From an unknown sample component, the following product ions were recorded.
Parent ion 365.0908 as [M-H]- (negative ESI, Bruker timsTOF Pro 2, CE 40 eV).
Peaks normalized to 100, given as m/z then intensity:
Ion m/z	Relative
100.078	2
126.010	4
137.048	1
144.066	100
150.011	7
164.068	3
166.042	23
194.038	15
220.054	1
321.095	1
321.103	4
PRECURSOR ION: C17H18ClN2O5-
FRAGMENTS: 194.038 C10H9ClNO-; 166.042 C9H9ClN-; 144.066 C6H10NO3-
FORMULA: C17H19ClN2O5
RDBE: 9
NAME: 2-{4-[1-(4-chlorophenyl)-2-oxopyrrolidine-3-carbonyl]morpholin-2-yl}acetic acid
SMILES: O=C(O)CC1CN(C(=O)C2CCN(c3ccc(Cl)cc3)C2=O)CCO1
